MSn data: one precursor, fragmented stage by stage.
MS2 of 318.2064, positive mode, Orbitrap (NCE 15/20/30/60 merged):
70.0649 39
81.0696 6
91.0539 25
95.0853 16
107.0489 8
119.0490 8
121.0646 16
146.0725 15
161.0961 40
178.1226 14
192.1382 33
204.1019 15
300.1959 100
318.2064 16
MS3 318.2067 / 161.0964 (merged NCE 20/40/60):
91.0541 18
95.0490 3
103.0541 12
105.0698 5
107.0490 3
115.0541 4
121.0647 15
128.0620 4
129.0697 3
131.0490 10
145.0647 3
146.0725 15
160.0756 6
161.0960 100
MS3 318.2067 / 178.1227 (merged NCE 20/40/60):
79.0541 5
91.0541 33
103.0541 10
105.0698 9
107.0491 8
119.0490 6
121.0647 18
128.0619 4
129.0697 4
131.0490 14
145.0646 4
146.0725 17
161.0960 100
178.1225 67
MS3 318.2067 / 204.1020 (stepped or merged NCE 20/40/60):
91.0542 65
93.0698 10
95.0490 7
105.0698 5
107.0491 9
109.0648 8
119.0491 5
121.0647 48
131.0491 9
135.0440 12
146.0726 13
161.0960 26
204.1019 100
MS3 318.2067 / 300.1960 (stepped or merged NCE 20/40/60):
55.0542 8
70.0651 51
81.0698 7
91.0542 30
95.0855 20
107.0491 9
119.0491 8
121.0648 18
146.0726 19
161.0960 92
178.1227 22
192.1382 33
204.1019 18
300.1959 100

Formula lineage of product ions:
C19H28NO3+, minus C8H15NO2 gives C11H13O+
C19H28NO3+, minus C8H12O2 gives C11H16NO+
C19H28NO3+, minus C7H14O gives C12H14NO2+
C19H28NO3+, minus H2O gives C19H26NO2+
Question: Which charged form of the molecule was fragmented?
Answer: [M+H]+
Question: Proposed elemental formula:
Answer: C19H27NO3
Question: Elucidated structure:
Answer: COc1ccccc1C1CCCN1C(=O)CC1(O)CCCCC1
